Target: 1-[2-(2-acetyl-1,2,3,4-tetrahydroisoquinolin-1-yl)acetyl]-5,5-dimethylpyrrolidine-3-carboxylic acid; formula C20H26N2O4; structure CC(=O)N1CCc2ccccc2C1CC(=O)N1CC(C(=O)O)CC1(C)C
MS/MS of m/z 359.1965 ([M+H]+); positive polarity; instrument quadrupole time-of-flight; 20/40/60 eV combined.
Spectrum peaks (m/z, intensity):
105.0702 3 C8H9+
117.0575 2 C8H7N+
132.0815 100 C9H10N+
174.0921 55 C11H12NO+
186.1134 4 C9H16NO3+
216.1028 29 C13H14NO2+
359.1970 11 C20H27N2O4+
